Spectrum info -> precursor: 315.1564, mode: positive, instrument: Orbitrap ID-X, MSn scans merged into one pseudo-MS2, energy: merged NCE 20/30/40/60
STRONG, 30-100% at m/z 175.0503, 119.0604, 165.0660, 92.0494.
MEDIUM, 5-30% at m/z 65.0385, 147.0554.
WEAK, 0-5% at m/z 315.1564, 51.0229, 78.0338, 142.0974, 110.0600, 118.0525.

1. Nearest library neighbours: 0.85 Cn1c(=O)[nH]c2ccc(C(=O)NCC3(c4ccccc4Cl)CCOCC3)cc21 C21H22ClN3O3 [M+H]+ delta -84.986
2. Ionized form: [M+H]+
3. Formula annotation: C15H18N6O2
4. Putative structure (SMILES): n1(C)c(=O)[nH]c2ccc(C(=O)NCc3nc(C(C)C)n[nH]3)cc21
